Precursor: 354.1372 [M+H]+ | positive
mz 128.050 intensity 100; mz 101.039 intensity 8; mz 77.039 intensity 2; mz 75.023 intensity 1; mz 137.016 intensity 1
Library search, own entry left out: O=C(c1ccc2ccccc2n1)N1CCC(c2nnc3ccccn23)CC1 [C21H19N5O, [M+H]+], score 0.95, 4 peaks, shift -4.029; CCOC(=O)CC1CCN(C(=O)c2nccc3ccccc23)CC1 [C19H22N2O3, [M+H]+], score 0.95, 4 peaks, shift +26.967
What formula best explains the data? C20H20ClN3O
Annotate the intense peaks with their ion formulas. 128.050 C9H6N+; 101.039 C8H5+
Which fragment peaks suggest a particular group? 77.039 = phenyl
2D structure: CN(C)C(CNC(=O)c1nccc2ccccc12)c1ccccc1Cl
Which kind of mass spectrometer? Bruker timsTOF Pro 2
Which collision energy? 60 eV
CCS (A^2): 184.7
